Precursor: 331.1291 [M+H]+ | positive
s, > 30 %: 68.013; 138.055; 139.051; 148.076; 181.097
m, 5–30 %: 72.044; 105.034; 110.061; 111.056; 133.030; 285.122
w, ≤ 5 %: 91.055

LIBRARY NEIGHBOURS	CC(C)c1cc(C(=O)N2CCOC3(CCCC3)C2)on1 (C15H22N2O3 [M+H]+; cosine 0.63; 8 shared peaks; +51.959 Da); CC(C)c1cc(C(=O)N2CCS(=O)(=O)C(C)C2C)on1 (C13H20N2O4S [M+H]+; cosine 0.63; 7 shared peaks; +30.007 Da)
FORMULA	C17H18N2O5
FRAGMENTS	148.076 C9H10NO+, 139.051 C6H7N2O2+, 68.013 C3H2NO+
SMILES	CC(C)c1cc(C(=O)N2CCOc3ccccc3C2C(=O)O)on1
NAME	4-[3-(propan-2-yl)-1,2-oxazole-5-carbonyl]-2,3,4,5-tetrahydro-1,4-benzoxazepine-5-carboxylic acid
INSTRUMENT	Bruker timsTOF Pro 2
COLLISION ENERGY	40 eV
CCS	176.4
